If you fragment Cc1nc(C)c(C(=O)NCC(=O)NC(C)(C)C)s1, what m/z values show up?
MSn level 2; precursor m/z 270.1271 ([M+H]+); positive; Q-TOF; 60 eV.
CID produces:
- Large (over 30%): 70.995 140.017 112.022
- Medium (5 to 30%): 113.030 98.990 114.037
- Small (up to 5%): 73.010 169.043 126.037 127.044
